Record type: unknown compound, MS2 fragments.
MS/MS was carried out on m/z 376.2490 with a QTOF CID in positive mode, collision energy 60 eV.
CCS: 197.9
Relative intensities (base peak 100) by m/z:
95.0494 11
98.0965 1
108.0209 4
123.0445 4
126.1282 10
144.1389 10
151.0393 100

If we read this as [M+H]+, the neutral should be 376.2490 - 1.0073 = 375.2417 Da.
Note: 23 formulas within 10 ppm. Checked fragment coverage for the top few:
C22H33NO4 +2.0 ppm, 100%
C20H35F2NOS +2.6 ppm, 95%
C13H32F3N7S +6.7 ppm, 79%
C18H29N7O2 +9.2 ppm, 29%
The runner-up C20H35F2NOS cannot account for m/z 108.0209, which C22H33NO4 explains as C6H4O2+.
The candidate C22H33NO4 wins on explained fragment intensity; error +2.0 ppm, RDBE 7.
Breaking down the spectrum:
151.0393 C8H7O3+, loss of C14H27NO
144.1389 C8H18NO+, loss of C14H16O3
126.1282 C8H16N+, loss of C14H18O4
123.0445 C7H7O2+, loss of C15H27NO2
108.0209 C6H4O2+, loss of C16H30NO2
95.0494 C6H7O+, loss of C16H27NO3
Rough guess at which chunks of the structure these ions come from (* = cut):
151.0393 *Oc1cc(OC)ccc1C(*)=O
144.1389 *N1CCC(CO)(CCC)C1
126.1282 *CC1(CCC)CCN(*)C1
123.0445 *Oc1cc(OC)ccc1*
Output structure C1(Oc2cc(OC)ccc2C(=O)N2CCC(CO)(CCC)C2)CCCCC1, formula C22H33NO4.
